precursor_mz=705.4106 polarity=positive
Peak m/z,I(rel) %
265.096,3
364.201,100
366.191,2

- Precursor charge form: [2M+Na]+
- Formula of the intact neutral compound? C20H27N3O2
- Compute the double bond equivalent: 9
- SMILES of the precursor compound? O=C(NCC(=O)N1CCC=C(c2ccccc2)C1)NC1CCCCC1
- MS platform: Bruker timsTOF Pro 2
- Which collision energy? stepped 20/40/60 eV
- Collision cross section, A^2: 270.1
